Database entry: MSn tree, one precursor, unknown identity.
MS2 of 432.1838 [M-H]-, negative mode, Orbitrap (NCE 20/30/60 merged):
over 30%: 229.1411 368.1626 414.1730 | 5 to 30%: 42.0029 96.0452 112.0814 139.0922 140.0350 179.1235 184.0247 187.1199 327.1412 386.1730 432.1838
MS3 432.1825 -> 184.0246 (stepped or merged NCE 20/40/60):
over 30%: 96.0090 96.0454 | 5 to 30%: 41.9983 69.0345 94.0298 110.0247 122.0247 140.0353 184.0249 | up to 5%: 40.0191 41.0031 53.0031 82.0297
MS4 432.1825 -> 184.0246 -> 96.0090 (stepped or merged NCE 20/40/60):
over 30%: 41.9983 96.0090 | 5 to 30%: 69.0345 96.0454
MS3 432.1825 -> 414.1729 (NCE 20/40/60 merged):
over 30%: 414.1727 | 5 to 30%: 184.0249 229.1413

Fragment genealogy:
C15H26N7O8- -(C8H20N6O3)-> C7H6NO5- -(C3H4O3)-> C4H2NO2-
C15H26N7O8- -(H2O)-> C15H24N7O7-
1. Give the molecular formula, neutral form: C15H27N7O8
2. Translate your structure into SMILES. NC(N)=NCCCC(N)C(=O)NCC(=O)NC(CC(=O)O)C(=O)NC(CO)C(=O)O
3. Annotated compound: Arg-gly-asp-ser
